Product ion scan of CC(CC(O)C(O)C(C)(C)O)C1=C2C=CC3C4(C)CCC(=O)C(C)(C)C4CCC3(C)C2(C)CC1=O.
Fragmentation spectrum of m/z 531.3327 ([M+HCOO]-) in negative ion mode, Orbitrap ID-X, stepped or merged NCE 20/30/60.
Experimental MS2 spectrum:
abundant, >30% | 44.9978; 367.2619; 485.3254
less abundant, 5-30% | 73.0291; 531.3296
low abundance, <5% | 59.0134; 83.0499; 349.2523; 351.2307; 455.2798
